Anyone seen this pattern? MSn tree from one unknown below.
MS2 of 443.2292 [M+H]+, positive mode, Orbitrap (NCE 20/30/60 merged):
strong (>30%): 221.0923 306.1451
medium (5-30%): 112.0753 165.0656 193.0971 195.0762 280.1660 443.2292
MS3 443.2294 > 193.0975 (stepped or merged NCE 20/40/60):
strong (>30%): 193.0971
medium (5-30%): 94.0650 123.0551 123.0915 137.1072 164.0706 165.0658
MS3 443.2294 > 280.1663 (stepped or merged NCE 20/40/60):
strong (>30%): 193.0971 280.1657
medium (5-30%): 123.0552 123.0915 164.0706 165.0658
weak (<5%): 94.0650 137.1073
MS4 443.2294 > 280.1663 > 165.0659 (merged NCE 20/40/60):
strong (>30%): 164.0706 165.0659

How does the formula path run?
C23H31N4O5+ -(C13H18N2O3)-> C10H13N2O2+
C23H31N4O5+ -(C9H9NO2)-> C14H22N3O3+ -(C6H13NO)-> C8H9N2O2+
Formula	C23H30N4O5
Smiles	COc1ccc(NC(=O)N2CCC(c3nc(C(=O)N4CCOCC4)c(C)o3)CC2)c(C)c1
Name	N-(4-METHOXY-2-METHYLPHENYL)-4-[5-METHYL-4-(MORPHOLINE-4-CARBONYL)-1,3-OXAZOL-2-YL]PIPERIDINE-1-CARBOXAMIDE
